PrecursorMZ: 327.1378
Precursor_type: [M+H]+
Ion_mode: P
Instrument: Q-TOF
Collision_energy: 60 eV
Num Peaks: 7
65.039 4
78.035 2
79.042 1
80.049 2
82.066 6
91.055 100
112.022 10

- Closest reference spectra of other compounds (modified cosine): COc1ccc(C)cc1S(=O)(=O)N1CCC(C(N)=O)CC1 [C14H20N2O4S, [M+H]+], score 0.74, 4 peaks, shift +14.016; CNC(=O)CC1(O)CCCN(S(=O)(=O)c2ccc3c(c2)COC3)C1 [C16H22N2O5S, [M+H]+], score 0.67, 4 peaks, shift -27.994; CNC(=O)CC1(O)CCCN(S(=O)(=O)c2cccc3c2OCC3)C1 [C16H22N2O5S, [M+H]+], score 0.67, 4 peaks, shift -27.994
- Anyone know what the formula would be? C15H22N2O4S
- Compound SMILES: O=C(NCCO)C1CCN(S(=O)(=O)Cc2ccccc2)CC1
